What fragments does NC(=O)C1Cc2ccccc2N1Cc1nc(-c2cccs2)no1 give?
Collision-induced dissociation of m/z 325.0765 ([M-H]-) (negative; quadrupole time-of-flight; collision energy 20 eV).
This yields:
mass/charge & RelativeIntensity \\
82.999 & 0.03 \\
116.050 & 0.06 \\
123.003 & 0.05 \\
143.061 & 0.03 \\
155.064 & 0.02 \\
161.071 & 0.13 \\
164.005 & 1.00 \\
165.013 & 0.02 \\
173.072 & 0.37 \\
216.080 & 0.05 \\
325.077 & 0.07 \\
Ion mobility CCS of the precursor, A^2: 176.0
